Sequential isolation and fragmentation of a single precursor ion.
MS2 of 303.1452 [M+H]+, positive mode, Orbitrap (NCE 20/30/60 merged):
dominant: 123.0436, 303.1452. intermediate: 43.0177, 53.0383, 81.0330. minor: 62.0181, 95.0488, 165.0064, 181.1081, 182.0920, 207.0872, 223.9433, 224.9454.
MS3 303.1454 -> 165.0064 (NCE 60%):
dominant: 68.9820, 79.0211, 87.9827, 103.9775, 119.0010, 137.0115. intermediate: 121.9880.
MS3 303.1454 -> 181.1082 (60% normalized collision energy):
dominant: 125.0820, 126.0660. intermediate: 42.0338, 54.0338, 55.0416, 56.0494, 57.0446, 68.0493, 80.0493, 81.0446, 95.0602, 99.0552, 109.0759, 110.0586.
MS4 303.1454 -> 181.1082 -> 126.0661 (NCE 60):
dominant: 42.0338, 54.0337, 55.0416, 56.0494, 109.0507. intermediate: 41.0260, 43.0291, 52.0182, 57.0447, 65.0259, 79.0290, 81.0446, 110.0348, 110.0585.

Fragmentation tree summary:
C15H19N4O3+ -(C7H6O2)-> C8H13N4O+ -(C3H5N)-> C5H8N3O+
Formula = C15H18N4O3
Smiles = Cc1cc(C(=O)Nc2nn(C)c3c2CC(C)C(=O)N3)c(C)o1
